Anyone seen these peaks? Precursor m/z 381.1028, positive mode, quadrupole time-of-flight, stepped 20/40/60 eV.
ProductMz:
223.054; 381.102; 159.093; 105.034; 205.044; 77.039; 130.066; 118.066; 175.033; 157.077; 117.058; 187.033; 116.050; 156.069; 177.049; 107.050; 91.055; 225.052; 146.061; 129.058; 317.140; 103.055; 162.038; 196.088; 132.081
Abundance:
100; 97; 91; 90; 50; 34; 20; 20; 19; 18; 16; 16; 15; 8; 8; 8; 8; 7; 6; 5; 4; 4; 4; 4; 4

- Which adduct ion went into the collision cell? [M+H]+
- Neutral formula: C19H16N4O3S
- Give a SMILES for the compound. c1ccc(-n2ccnc2S(=O)(=O)Cc2noc(-c3ccccc3)n2)c(C)c1
